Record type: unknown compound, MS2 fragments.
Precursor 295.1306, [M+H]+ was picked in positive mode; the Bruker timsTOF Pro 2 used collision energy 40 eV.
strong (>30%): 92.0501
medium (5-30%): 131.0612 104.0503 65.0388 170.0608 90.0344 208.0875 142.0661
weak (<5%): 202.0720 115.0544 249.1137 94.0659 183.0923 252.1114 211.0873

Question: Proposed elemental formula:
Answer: C15H14N6O
Question: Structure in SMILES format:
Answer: Cc1cccc(C(=O)Nc2cccc(-n3nnnc3C)c2)n1
Question: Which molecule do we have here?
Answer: 6-methyl-N-[3-(5-methyl-1H-1,2,3,4-tetrazol-1-yl)phenyl]pyridine-2-carboxamide
